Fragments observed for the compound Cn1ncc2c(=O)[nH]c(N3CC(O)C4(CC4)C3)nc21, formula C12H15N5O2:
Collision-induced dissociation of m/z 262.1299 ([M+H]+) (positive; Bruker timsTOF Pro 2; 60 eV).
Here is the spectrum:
(149.046 100) C6H5N4O+ / (124.051 24) / (94.040 14) / (121.052 11) C5H5N4+ / (178.073 9) C7H8N5O+ / (122.060 8) / (135.066 6) / (134.022 6) / (135.030 5) C5H3N4O+ / (79.030 5) / (77.039 4) C6H5+ / (97.040 4) / (81.045 4) / (107.024 4) / (82.029 4) C4H4NO+
